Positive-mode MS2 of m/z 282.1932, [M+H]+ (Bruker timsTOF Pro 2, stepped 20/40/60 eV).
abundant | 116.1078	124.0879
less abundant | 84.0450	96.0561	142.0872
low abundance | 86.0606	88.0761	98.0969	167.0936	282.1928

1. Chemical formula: C13H23N5O2
2. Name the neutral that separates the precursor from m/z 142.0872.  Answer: C6H12N4
3. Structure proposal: C(=O)(NCc1nn(CC)nc1C)N1CCCOCC1C
